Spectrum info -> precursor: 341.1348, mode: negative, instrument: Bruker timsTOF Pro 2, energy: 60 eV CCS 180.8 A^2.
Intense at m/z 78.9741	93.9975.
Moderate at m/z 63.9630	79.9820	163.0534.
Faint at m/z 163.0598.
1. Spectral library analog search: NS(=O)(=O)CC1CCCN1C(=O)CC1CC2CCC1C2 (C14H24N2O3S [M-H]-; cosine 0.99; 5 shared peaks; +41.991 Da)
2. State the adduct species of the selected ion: [M-H]-
3. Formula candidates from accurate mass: C24H19FO (+0.2 ppm), C16H23FN2O3S (+2.1 ppm), C15H25ClF2O4 (+3.3 ppm), C10H24FN6O2PS (+5.2 ppm); 66 CHNOPSFCl formulas within 10 ppm
4. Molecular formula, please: C16H23FN2O3S
5. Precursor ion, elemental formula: C16H22FN2O3S-
6. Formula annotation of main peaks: 93.9975 CH4NO2S-, 79.9820 H2NO2S-, 78.9741 HNO2S-, 63.9630 O2S-
7. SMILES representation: CC(CC(=O)N1CCCC1CS(N)(=O)=O)Cc1cccc(F)c1
